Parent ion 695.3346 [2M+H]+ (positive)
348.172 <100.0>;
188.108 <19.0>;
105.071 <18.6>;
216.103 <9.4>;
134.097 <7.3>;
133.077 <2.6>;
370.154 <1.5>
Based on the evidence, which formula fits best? C21H21N3O2. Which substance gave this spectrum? 4-[3-(4-methylphenyl)-1,2,4-oxadiazol-5-yl]-1-(2-phenylethyl)pyrrolidin-2-one. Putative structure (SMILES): Cc1ccc(-c2noc(C3CC(=O)N(CCc4ccccc4)C3)n2)cc1. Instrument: Bruker timsTOF Pro 2. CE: stepped 20/40/60 eV. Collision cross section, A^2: 257.8.
